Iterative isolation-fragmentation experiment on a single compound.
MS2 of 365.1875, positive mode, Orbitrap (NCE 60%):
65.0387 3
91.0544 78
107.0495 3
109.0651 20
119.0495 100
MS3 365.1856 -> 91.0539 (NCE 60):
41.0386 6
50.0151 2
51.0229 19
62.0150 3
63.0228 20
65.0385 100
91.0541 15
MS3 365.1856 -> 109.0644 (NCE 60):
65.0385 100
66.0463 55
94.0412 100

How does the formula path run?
C22H25N2O3+ -(C15H18N2O3)-> C7H7+
C22H25N2O3+ -(C15H16N2O2)-> C7H9O+
adduct: [M+H]+
formula: C22H24N2O3
smiles: Cc1ccccc1C(=O)NC1CCN(C(=O)C2COc3ccccc32)CC1
